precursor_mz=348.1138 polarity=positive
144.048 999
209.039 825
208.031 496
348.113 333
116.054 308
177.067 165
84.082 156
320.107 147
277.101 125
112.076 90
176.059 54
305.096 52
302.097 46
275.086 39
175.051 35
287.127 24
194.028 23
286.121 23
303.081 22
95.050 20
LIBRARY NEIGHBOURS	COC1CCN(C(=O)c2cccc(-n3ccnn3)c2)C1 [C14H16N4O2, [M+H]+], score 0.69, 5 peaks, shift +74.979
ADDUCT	[M+H]+
CANDIDATE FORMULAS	C10H20F2N3O6P (+2.1 ppm), C16H23Cl2NO3 (+3.0 ppm), C15H23ClNO4P (+3.5 ppm), C15H17N5O3S (+3.8 ppm), C17H18ClN3O3 (+8.2 ppm); 80 CHNOPSFCl formulas within 10 ppm
FORMULA	C15H17N5O3S
PRECURSOR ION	C15H18N5O3S+
FRAGMENTS	144.048 C6H10NOS+; 116.054 C5H10NS+; 84.082 C5H10N+
RDBE	10
SMILES	O=C1NCCCCC1Sc1nnnn1-c1ccc2c(c1)OCCO2
INSTRUMENT	Bruker timsTOF Pro 2
COLLISION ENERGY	20 eV
